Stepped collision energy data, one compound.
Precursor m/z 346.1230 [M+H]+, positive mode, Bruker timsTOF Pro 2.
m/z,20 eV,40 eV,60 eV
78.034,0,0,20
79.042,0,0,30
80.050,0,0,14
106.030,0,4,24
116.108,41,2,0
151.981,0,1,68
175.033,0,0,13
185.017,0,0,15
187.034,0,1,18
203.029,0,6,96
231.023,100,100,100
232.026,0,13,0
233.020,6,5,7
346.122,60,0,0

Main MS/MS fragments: 231.023 C11H7N2O2S+; 203.029 C10H7N2OS+; 187.034 C10H7N2S+; 185.017 C10H5N2S+; 175.033 C9H7N2S+; 151.981 C6H2NO2S+; 116.108 C6H14NO+; 106.030 C6H4NO+
Formula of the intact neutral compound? C17H19N3O3S
Which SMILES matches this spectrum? O=C(Nc1ccsc1C(=O)NCC1CCCCO1)c1ccncc1
